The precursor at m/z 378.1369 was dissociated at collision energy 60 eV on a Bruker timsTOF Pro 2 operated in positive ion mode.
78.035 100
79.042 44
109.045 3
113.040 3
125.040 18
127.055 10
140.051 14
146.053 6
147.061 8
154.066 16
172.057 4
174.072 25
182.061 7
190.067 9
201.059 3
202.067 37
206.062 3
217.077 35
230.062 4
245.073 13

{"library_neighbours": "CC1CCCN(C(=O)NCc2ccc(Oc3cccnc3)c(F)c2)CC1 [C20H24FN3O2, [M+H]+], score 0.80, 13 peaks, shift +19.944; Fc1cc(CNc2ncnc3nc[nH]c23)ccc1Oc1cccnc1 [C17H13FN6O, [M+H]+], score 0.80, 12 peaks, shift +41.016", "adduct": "[M+H]+", "neutral_mass": "377.1288", "candidate_formulas": "C20H16FN5O2 (+2.2 ppm), C14H26F3NO3S2 (-2.6 ppm), C19H24ClN3OS (-8.6 ppm); 103 CHNOPSFCl formulas within 10 ppm", "formula": "C20H16FN5O2", "fragments": "245.073 C13H10FN2O2+; 217.077 C12H10FN2O+; 202.067 C12H9FNO+; 174.072 C11H9FN+; 154.066 C8H9FNO+; 140.051 C7H7FNO+; 127.055 C7H8FO+; 125.040 C7H6FO+", "smiles": "c1(F)cc(CNC(=O)Cn2nnc3ccccc32)ccc1Oc1cccnc1"}
